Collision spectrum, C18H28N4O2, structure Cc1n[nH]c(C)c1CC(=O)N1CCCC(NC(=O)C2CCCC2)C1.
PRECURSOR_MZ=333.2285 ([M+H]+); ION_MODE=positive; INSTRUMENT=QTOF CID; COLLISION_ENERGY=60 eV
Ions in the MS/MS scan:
[68.0495] 7 C4H6N+ | [69.0699] 9 C5H9+ | [84.0808] 51 C5H10N+ | [109.0764] 100 C6H9N2+ | [137.0719] 5 C7H9N2O+
Collision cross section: 185.5
